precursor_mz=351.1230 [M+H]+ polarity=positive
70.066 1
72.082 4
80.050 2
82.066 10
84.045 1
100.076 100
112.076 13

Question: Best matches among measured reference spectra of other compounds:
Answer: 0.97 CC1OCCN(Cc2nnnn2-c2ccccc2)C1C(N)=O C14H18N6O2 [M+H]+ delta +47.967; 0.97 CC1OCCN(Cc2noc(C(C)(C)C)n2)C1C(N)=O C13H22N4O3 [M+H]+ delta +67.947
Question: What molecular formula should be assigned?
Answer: C16H19ClN4O3
Question: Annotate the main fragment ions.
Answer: 112.076 C6H10NO+, 100.076 C5H10NO+, 82.066 C5H8N+, 72.082 C4H10N+
Question: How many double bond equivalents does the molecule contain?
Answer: 9
Question: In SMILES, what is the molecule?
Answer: CC1OCCN(CCc2nc(-c3cccc(Cl)c3)no2)C1C(N)=O
Question: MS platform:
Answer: Bruker timsTOF Pro 2
Question: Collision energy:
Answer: 60 eV
Question: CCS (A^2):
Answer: 179.5
